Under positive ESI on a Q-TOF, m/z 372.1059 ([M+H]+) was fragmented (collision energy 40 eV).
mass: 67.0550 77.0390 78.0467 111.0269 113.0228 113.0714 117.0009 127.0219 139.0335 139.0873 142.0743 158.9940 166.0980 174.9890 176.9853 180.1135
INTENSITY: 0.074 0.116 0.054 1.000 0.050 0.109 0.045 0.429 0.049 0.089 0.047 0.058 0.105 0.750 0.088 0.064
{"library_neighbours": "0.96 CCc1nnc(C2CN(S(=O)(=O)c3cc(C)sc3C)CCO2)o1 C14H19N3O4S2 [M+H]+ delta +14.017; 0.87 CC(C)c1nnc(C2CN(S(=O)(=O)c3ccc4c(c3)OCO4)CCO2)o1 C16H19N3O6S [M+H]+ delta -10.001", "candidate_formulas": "C13H15F2N7O2S (+2.8 ppm), C15H21N3O4S2 (+3.4 ppm), C10H13F4N7O4 (+5.7 ppm), C16H18FNO8 (-8.1 ppm); 115 CHNOPSFCl formulas within 10 ppm", "formula": "C15H21N3O4S2", "smiles": "Cc1cc(S(=O)(=O)N2CCOC(c3nnc(C(C)C)o3)C2)c(C)s1"}
